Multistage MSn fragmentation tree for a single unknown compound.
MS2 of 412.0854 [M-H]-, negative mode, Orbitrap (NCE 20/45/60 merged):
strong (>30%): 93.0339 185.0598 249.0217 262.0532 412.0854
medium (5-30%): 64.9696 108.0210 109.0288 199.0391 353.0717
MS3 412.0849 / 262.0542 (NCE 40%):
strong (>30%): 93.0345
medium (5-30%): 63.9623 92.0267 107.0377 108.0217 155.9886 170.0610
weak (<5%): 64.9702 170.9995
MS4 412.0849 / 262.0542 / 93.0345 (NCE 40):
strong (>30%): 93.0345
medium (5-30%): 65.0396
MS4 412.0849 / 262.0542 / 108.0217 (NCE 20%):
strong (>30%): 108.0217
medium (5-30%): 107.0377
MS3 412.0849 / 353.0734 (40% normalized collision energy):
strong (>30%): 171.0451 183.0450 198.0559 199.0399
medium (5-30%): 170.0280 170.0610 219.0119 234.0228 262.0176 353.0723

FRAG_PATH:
C21H18NO6S-, minus C8H6O3 gives C13H12NO3S-, minus C7H7NO2S gives C6H5O-
C21H18NO6S-, minus C8H6O3 gives C13H12NO3S-, minus C7H8NOS gives C6H4O2-
C21H18NO6S-, minus C2H3O2 gives C19H15NO4S-
What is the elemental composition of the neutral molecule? C21H19NO6S
Translate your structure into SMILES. COc1ccccc1Oc1ccc(S(=O)(=O)NCc2ccc(C(=O)O)cc2)cc1
